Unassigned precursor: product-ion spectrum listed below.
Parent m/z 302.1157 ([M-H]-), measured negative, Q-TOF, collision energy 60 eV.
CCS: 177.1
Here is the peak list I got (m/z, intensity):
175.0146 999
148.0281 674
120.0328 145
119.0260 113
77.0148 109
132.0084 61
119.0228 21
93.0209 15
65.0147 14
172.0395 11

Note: [M-H]- assumed; M = 302.1157 + 1.0073 = 303.1230 Da.
For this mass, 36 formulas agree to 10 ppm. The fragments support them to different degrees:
C15H17N3O4 +3.5 ppm, 100%
C13H19F2N3OS +4.2 ppm, 65%
C11H21F3NO3P +6.1 ppm, 83%
C10H18ClN7O2 +6.4 ppm, 100%
C9H18N7O3P +6.9 ppm, 100%
Parsimony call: C15H17N3O4 (+3.5 ppm, RDBE 9) beats C10H18ClN7O2, which covers the fragments equally but needs more heteroatom kinds.
Breaking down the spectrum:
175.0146 C8H3N2O3-, loss of C7H13NO
148.0281 C7H4N2O2-, loss of C8H12NO2
132.0084 C7H2NO2-, loss of C8H14N2O2
120.0328 C6H4N2O-, loss of C9H12NO3
119.0260 C6H3N2O-, loss of C9H13NO3
77.0148 C4HN2-, loss of C11H15NO4
Correct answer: C1C(C(=O)Nc2ccc3c(c2)oc(=O)n3C)CC(=O)N1CC with formula C15H17N3O4
